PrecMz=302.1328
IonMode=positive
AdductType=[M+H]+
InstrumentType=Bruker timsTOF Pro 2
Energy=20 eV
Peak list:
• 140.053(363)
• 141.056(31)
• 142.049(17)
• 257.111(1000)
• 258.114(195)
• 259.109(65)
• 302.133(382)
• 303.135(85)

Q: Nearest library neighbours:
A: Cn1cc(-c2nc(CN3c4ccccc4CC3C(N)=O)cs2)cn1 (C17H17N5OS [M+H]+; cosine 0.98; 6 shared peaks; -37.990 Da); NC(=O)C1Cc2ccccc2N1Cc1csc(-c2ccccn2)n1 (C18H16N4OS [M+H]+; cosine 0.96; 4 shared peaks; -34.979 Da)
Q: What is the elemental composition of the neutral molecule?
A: C16H19N3OS
Q: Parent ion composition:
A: C16H20N3OS+
Q: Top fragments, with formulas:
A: 257.111 C15H17N2S+; 140.053 C7H10NS+
Q: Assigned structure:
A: CCCc1nc(CN2c3ccccc3CC2C(N)=O)cs1
